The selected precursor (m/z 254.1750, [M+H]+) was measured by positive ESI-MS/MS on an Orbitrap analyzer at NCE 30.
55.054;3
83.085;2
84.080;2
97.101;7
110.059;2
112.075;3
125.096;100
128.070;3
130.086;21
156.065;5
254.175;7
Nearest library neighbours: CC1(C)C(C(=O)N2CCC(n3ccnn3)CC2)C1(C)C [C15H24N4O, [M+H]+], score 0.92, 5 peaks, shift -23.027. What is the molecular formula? C14H23NO3. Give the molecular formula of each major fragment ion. 130.086 C6H12NO2+; 125.096 C8H13O+; 97.101 C7H13+. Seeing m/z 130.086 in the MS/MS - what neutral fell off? C8H12O. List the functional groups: carboxylic acid; amide; piperidine. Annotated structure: CC1(C)C(C(=O)N2CCC(C(=O)O)CC2)C1(C)C.
